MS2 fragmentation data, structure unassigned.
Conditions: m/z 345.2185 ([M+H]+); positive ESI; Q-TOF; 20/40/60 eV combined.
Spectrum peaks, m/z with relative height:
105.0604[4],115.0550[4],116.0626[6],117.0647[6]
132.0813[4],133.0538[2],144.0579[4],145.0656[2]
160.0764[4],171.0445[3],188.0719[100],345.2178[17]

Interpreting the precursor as [M+H]+ gives M = 345.2185 - 1.0073, i.e. 344.2112 Da.
Entry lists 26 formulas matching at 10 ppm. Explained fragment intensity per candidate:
C13H28N8OS +1.6 ppm, 89%
C11H30FN6O3P +3.3 ppm, 82%
C20H28N2O3 +3.6 ppm, 93%
C15H29ClN6O +6.1 ppm, 82%
The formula C20H28N2O3 best accounts for the observed fragments, at +3.6 ppm and RDBE 8.
Subformula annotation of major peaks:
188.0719 C11H10NO2+, loss of C9H19NO
160.0764 C10H10NO+, loss of C10H19NO2
144.0579 C10H8O+, loss of C10H21N2O2
132.0813 C9H10N+, loss of C11H19NO3
116.0626 C9H8+, loss of C11H21N2O3
115.0550 C9H7+, loss of C11H22N2O3
This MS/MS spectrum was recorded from CC(C)(C)C1CCN(C(=O)c2ccc3c(c2)CCCC(=O)N3)CCO1, which has the formula C20H28N2O3.
Stereochemistry: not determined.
